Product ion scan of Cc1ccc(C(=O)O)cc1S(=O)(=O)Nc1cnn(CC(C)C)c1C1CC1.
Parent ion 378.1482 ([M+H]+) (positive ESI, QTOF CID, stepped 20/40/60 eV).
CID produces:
95.0610 108
105.0453 34 C6H5N2+
108.0566 35
122.0717 160 C6H8N3+
123.0792 190
136.0873 240 C7H10N3+
178.1340 60 C10H16N3+
183.0112 113 C8H7O3S+
304.0753 43 C14H14N3O3S+
322.0859 77 C14H16N3O4S+
360.1382 33 C18H22N3O3S+
378.1486 999 C18H24N3O4S+
CCS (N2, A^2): 186.3
